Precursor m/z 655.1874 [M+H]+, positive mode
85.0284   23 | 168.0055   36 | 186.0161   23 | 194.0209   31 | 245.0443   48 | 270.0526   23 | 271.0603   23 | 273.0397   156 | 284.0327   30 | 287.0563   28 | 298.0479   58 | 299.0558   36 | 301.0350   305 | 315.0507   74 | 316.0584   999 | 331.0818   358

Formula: C29H34O17
Rdbe: 13
Class: Phenylpropanoids and polyketides > Isoflavonoids > Isoflavonoid O-glycosides
Smiles: COc1cc2occ(-c3ccc(OC4OC(COC5OC(CO)C(O)C(O)C5O)C(O)C(O)C4O)c(O)c3)c(=O)c2c(OC)c1O
Instrument: Orbitrap ID-X
Collision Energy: NCE 60%
